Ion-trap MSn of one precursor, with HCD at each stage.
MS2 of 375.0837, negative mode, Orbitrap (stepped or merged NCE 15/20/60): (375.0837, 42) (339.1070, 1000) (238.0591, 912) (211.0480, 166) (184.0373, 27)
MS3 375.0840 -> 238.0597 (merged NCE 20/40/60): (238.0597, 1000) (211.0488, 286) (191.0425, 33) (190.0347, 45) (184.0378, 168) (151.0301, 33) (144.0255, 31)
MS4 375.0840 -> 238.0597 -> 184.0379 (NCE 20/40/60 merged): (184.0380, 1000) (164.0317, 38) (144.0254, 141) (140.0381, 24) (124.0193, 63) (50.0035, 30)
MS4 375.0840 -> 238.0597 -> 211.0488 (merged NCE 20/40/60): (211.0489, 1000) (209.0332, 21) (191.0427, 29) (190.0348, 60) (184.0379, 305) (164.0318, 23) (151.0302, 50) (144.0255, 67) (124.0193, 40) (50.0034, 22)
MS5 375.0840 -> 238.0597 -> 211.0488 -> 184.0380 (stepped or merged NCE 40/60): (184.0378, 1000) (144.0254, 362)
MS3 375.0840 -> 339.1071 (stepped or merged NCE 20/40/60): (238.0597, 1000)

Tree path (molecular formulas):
C15H15ClF3N4O2- -(C4H8ClNO2)-> C11H7F3N3- -(C2H2N2)-> C9H5F3N-
C15H15ClF3N4O2- -(C4H8ClNO2)-> C11H7F3N3- -(CHN)-> C10H6F3N2- -(CHN)-> C9H5F3N-
C15H15ClF3N4O2- -(ClH)-> C15H14F3N4O2-
What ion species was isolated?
[M+Cl]-
Formula:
C15H15F3N4O2
Deduced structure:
CC(CO)NC(=O)Nc1cnc(-c2cccc(C(F)(F)F)c2)cn1
